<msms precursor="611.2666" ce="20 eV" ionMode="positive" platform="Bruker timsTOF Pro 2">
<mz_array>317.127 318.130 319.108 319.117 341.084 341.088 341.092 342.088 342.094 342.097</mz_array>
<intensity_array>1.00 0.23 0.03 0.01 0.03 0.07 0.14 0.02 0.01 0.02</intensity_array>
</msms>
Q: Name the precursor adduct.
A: [2M+Na]+
Q: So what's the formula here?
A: C15H19FN2O3
Q: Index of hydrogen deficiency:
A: 7
